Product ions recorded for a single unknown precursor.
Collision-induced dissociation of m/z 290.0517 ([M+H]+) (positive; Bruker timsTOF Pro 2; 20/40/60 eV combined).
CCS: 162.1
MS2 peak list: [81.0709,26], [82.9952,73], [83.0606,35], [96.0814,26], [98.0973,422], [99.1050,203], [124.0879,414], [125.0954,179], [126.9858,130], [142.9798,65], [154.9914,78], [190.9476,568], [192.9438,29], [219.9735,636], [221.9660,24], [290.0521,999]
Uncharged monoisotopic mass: 289.0442
Determine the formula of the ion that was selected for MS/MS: C11H16NO4S2+
Key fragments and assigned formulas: 219.9735 C6H6NO4S2+; 190.9476 C5H3O4S2+; 98.0973 C6H12N+
Calculated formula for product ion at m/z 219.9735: C6H6NO4S2+
Which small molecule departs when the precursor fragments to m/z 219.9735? C5H10
Identify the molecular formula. C11H15NO4S2
What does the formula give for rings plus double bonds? 5
Q: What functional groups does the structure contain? carboxylic acid, sulfonamide, pyrrolidine, thiophene
Canonical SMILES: c1(S(=O)(=O)N2CCC(C)(C)C2)csc(C(=O)O)c1
